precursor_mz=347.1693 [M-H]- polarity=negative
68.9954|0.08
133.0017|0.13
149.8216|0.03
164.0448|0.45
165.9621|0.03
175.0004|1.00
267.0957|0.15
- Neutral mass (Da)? 348.1773
- Candidate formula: C15H23F3N4O2
- Structure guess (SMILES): CC(C)CC1(CO)CCCN1C(=O)Nc1cn(C)nc1C(F)(F)F
- Which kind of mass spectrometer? Bruker timsTOF Pro 2
- Collision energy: 40 eV
- CCS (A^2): 191.6
